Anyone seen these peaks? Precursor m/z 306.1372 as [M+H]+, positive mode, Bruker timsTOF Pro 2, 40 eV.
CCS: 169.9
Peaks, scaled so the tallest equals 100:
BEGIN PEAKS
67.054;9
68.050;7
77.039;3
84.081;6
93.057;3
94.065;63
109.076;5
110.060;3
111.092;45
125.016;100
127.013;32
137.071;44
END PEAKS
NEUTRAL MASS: 305.1295
PRECURSOR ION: C16H21ClN3O+
FRAGMENTS: 137.071 C7H9N2O+, 125.016 C7H6Cl+, 111.092 C6H11N2+, 94.065 C6H8N+, 67.054 C5H7+
DIAGNOSTIC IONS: 125.016 = chlorobenzyl, 84.081 = tetrahydropyridinium (piperidine type), 77.039 = phenyl
FORMULA: C16H20ClN3O
RDBE: 8
GROUPS: nitrile; urea; benzene ring; piperidine; aryl chloride
SMILES: CC(Cc1ccccc1Cl)NC(=O)N1CCC(C#N)CC1
